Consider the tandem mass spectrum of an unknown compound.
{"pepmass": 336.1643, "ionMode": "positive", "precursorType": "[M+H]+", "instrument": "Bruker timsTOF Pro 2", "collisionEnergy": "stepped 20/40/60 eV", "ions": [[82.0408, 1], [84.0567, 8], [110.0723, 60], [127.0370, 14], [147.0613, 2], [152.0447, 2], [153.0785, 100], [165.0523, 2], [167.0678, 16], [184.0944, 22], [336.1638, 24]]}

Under [M+H]+, neutral M equals 336.1643 - 1.0073 = 335.1570 Da.
A 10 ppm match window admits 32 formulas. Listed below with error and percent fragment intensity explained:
C13H20F3N5O2 +0.3 ppm, 98%
C11H25N7OS2 +2.5 ppm, 99%
C16H19F2N5O +3.8 ppm, 100%
C10H21N7O6 +5.0 ppm, 98%
NOTE: C16H19F2N5O and C11H25N7OS2 tie on coverage -> reporting C16H19F2N5O (+3.8 ppm, RDBE 9)
Interpreting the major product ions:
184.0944 C10H12F2N+, loss of C6H8N4O
167.0678 C10H9F2+, loss of C6H11N5O
153.0785 C6H9N4O+, loss of C10H11F2N
127.0370 C7H5F2+, loss of C9H15N5O
84.0567 C3H6N3+, loss of C13H14F2N2O
The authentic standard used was 3-[(3,4-difluorophenyl)methyl]-N-[1-(4-methyl-4H-1,2,4-triazol-3-yl)ethyl]azetidine-1-carboxamide, C16H19F2N5O, SMILES CC(NC(=O)N1CC(Cc2ccc(F)c(F)c2)C1)c1nncn1C.
